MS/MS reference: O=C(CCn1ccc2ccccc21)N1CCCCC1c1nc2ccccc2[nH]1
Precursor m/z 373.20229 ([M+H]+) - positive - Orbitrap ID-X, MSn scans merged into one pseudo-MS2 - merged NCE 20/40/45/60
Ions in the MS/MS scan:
strong (above 30% of base peak): [65.03848 [C5H5+], 84.08046 [C5H10N+], 119.06022 [C7H7N2+], 130.06497 [C9H8N+], 133.07587 [C8H9N2+], 185.10725 [C12H13N2+], 373.20171 [C23H25N4O+]]
medium (5-30%): [70.06479 [C4H8N+], 77.03846 [C6H5+], 92.04938 [C6H6N+], 95.04904 [C6H7O+], 103.05412, 105.04464, 131.06027 [C8H7N2+], 169.07599 [C11H9N2+], 202.13373 [C12H16N3+]]
weak (below 5%): [51.02289 [C4H3+], 53.03854 [C4H5+], 156.06801 [C10H8N2+], 157.07589 [C10H9N2+]]
